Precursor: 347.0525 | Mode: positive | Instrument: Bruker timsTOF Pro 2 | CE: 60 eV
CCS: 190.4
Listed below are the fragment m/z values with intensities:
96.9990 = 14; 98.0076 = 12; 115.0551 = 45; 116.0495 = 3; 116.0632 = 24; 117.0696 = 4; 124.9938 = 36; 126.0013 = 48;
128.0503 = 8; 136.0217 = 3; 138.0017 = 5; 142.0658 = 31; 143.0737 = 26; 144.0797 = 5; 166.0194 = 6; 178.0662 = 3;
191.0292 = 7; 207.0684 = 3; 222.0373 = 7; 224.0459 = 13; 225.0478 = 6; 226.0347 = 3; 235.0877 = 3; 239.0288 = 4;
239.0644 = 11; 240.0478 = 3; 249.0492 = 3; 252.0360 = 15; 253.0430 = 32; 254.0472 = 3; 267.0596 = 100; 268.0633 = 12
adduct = [M+H]+
neutral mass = 346.0446
precursor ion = C16H15N2O3S2+
fragments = 267.0596 C15H11N2OS+, 253.0430 C14H9N2OS+, 252.0360 C14H8N2OS+, 116.0632 C9H8+, 115.0551 C9H7+
formula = C16H14N2O3S2
rdbe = 11
groups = benzene ring, thiophene, pyrimidine
smiles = CC(=Cc1ccc(S(C)(=O)=O)cc1)c1nc2sccc2c(=O)[nH]1
name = 2-[1-(4-methanesulfonylphenyl)prop-1-en-2-yl]-3H,4H-thieno[2,3-d]pyrimidin-4-one
